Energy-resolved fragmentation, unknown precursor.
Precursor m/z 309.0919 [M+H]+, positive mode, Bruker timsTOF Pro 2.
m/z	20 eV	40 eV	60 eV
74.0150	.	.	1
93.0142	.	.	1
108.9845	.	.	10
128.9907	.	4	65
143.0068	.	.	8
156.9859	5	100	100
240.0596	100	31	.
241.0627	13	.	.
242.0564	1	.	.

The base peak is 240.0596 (C12H12ClFNO+) when the collision energy is low and 156.9859 (C7H3ClFO+) when it is high.
1. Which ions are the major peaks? 240.0596 C12H12ClFNO+, 156.9859 C7H3ClFO+, 128.9907 C6H3ClF+, 108.9845 C6H2Cl+
2. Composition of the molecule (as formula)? C14H14ClFN4O
3. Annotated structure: c1cn(CC2CCCN2C(=O)c2ccc(F)cc2Cl)nn1
4. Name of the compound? 1-{[(2S)-1-(2-chloro-4-fluorobenzoyl)pyrrolidin-2-yl]methyl}-1H-1,2,3-triazole
